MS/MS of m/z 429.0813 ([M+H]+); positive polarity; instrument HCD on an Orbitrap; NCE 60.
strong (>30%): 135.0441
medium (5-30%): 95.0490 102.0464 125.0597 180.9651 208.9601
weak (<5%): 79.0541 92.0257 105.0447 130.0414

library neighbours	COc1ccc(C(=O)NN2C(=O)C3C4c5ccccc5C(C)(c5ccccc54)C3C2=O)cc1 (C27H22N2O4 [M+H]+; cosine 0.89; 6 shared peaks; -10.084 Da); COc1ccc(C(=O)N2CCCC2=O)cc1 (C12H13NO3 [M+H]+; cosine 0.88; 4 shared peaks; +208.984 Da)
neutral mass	428.0736
formula	C21H21BrN2O3
fragments	208.9601 C9H6BrO+, 180.9651 C8H6Br+, 135.0441 C8H7O2+, 102.0464 C8H6+, 95.0490 C6H7O+
diagnostic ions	135.0441 = methylenedioxybenzyl or methoxybenzoyl
smiles	COc1ccc(C(=O)N2CCN(C(=O)C=Cc3ccc(Br)cc3)CC2)cc1
